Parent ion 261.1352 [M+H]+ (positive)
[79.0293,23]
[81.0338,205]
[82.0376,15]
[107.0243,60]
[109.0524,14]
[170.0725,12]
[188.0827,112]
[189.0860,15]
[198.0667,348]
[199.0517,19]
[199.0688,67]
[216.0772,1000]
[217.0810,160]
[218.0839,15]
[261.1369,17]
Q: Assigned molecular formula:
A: C13H16N4O2
Q: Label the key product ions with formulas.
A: 216.0772 C11H10N3O2+, 198.0667 C11H8N3O+, 81.0338 C5H5O+
Q: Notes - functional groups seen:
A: amide, tertiary amine, furan
Q: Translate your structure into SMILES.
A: n1ccnc(C(=O)NCC(c2ccco2)N(C)C)c1
Q: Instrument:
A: Bruker timsTOF Pro 2
Q: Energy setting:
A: 20 eV
Q: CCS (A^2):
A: 156.7
